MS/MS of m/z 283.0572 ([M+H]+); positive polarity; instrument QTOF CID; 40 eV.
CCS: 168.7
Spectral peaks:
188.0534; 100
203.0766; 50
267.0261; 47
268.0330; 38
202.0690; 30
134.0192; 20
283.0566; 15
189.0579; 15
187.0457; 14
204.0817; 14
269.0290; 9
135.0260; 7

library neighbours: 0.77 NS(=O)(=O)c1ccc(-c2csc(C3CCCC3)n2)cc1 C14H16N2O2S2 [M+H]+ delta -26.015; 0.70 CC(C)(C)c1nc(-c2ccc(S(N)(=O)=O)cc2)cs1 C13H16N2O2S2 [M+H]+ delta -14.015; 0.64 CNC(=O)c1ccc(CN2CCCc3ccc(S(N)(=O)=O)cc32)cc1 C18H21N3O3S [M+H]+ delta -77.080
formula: C12H14N2O2S2
smiles: CC(C)c1nc(-c2ccc(S(N)(=O)=O)cc2)cs1
